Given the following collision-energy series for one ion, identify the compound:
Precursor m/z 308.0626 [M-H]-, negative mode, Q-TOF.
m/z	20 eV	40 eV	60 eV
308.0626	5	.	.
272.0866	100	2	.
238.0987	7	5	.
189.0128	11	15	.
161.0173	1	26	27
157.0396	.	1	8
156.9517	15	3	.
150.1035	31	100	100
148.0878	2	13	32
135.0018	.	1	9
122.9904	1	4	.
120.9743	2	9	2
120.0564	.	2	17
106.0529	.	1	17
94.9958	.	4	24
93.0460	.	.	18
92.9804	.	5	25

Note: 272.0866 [C14H14N3OS-] is the top peak at low CE, replaced by 150.1035 [C8H12N3-] once the energy is high.
Question: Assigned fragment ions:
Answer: 272.0866 C14H14N3OS-; 156.9517 C6H2ClOS-; 150.1035 C8H12N3-; 148.0878 C8H10N3-; 120.0564 C6H6N3-; 106.0529 C6H6N2-; 94.9958 C5H3S-; 93.0460 C5H5N2-
Question: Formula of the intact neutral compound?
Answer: C14H16ClN3OS
Question: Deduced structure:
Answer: O=C(Cc1ccc(Cl)s1)N1CCCCC1c1ncc[nH]1
